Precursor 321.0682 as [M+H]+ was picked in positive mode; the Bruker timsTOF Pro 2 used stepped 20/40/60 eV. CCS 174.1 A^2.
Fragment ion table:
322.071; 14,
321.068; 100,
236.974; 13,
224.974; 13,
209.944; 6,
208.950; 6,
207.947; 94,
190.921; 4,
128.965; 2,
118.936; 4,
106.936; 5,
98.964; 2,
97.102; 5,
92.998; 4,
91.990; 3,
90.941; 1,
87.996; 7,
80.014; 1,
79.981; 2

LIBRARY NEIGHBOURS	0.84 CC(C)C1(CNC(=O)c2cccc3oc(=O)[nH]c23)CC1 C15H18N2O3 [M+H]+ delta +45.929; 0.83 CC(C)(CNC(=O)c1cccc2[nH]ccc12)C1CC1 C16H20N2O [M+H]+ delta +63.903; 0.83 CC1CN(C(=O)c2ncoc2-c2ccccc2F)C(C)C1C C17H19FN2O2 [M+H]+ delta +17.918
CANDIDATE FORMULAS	C10H16N4O4S2 (-1.2 ppm), C12H17ClN2O4S (+3.6 ppm), C10H10F6N2O3 (+4.3 ppm), C15H13FN2O3S (-6.8 ppm); 94 CHNOPSFCl formulas within 10 ppm
FORMULA	C12H17ClN2O4S
PRECURSOR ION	C12H18ClN2O4S+
FRAGMENTS	236.974 C6H6ClN2O4S+, 224.974 C5H6ClN2O4S+, 207.947 C5H3ClNO4S+, 190.921 C5ClO4S+, 118.936 C3ClOS+, 97.102 C7H13+, 92.998 C5HO2+
NAME	2-chloro-5-(2-ethyl-3-methylpyrrolidine-1-carbonyl)furan-3-sulfonamide
SMILES	CCC1C(C)CCN1C(=O)c1cc(S(N)(=O)=O)c(Cl)o1
